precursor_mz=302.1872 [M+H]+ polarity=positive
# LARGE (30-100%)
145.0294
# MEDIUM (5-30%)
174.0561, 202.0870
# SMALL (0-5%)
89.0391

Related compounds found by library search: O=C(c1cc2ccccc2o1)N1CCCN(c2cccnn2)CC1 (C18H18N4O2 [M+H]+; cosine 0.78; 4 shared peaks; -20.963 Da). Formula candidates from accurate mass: C17H23N3O2 (+3.0 ppm), C12H24ClN7 (+5.8 ppm), C12H21F2N7 (-9.1 ppm); 16 CHNOPSFCl formulas within 10 ppm. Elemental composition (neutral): C17H23N3O2. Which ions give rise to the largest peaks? 202.0870 C12H12NO2+, 174.0561 C10H8NO2+, 145.0294 C9H5O2+. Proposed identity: N-[3-(4-methylpiperazin-1-yl)propyl]-1-benzofuran-2-carboxamide. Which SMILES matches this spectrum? CN1CCN(CCCNC(=O)c2cc3ccccc3o2)CC1. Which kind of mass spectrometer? Bruker timsTOF Pro 2. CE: 40 eV.
